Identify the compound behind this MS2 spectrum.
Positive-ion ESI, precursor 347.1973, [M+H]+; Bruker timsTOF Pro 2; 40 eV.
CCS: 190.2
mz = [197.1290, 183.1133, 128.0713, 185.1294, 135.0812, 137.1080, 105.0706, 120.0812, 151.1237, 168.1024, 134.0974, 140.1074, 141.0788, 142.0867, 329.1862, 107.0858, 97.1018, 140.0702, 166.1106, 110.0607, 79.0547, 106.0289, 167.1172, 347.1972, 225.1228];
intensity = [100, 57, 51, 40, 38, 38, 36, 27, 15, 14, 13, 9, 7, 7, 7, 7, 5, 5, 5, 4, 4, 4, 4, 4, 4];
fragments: 197.1290 C10H17N2O2+; 185.1294 C9H17N2O2+; 183.1133 C9H15N2O2+; 135.0812 C9H11O+; 128.0713 C6H10NO2+
formula: C19H26N2O4
smiles: Cc1cc(C)cc(OCC(=O)N2CCC3(CC2)CC(O)CNC3=O)c1
